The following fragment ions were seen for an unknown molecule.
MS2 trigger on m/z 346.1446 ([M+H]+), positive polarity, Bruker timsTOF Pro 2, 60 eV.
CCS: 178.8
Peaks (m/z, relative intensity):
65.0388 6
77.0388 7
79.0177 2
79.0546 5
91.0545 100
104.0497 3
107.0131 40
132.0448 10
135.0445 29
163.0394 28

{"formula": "C22H19NO3", "smiles": "O=C(Nc1ccccc1Cc1ccccc1)c1ccc2c(c1)OCCO2"}
